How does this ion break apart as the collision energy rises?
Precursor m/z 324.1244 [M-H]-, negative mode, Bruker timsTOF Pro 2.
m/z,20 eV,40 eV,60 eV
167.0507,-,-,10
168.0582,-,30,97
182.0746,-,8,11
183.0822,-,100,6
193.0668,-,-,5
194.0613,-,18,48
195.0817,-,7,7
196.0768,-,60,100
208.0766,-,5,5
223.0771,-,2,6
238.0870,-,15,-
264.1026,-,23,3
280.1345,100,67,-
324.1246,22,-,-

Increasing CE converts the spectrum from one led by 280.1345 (C18H18NO2-) to one led by 196.0768 (C13H10NO-).
For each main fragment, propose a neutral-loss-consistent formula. 280.1345 C18H18NO2-, 264.1026 C17H14NO2-, 238.0870 C15H12NO2-, 196.0768 C13H10NO-, 194.0613 C13H8NO-, 183.0822 C13H11O-, 182.0746 C13H10O-, 168.0582 C12H8O-. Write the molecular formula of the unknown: C19H19NO4. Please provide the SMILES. COc1cccc(-c2ccc(CNC(=O)C3(C(=O)O)CC3)cc2)c1. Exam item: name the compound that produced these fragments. 1-[({3'-methoxy-[1,1'-biphenyl]-4-yl}methyl)carbamoyl]cyclopropane-1-carboxylic acid.
